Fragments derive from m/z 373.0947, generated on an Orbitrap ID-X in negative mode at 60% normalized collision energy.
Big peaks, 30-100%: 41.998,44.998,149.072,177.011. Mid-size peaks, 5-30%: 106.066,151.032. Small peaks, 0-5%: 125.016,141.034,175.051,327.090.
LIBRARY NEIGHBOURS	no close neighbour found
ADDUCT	[M+HCOO]-
CANDIDATE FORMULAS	C12H12N10S (-0.7 ppm), C18H17ClN2O2 (-4.1 ppm), C9H19ClFN6O2P (-4.5 ppm); 37 CHNOPSFCl formulas within 5 ppm
FORMULA	C18H17ClN2O2
FRAGMENTS	177.011 C10H6ClO-; 151.032 C9H8Cl-; 149.072 C8H9N2O-; 106.066 C7H8N-; 41.998 CNO-
SMILES	Cc1ccc(NC(=O)C2CC2c2ccc(Cl)cc2)cc1C(N)=O
